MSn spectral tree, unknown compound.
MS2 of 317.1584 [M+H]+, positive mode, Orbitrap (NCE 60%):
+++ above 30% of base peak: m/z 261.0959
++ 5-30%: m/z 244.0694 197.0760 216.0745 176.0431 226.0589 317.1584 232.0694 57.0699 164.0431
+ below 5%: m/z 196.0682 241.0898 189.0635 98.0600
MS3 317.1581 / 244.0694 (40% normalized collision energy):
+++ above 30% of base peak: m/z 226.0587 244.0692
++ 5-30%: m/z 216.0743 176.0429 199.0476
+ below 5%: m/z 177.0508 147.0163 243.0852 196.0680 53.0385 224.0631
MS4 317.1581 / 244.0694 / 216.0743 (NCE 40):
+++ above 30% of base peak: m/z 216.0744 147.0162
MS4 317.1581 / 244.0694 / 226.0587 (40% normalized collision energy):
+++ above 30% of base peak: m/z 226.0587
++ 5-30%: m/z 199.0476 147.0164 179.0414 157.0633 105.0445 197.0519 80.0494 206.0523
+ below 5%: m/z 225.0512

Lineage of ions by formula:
C14H20F3N4O+, minus C4H11N gives C10H9F3N3O+, minus CO gives C9H9F3N3+
C14H20F3N4O+, minus C4H11N gives C10H9F3N3O+, minus H2O gives C10H7F3N3+
Q: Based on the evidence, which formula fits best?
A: C14H19F3N4O
Q: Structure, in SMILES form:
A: CC(C)(C)NC(=O)C1CCN(c2cc(C(F)(F)F)ncn2)C1
Q: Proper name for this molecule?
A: N-tert-butyl-1-[6-(trifluoromethyl)pyrimidin-4-yl]pyrrolidine-3-carboxamide
